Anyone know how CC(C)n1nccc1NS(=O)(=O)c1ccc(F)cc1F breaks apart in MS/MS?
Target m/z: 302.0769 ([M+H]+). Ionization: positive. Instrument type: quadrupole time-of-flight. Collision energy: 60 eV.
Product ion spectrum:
82.040, 33 (C3H4N3+) | 83.048, 100 | 101.021, 12 | 113.020, 17 (C6H3F2+) | 120.025, 5 | 127.036, 3 | 129.014, 8 | 132.993, 14 (C5H3F2S+) | 139.023, 23 | 140.032, 6 | 141.025, 3 | 147.035, 7 | 160.988, 23 (C6H3F2OS+) | 164.032, 4 | 166.045, 3 | 167.042, 32
Ion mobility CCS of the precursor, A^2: 161.2
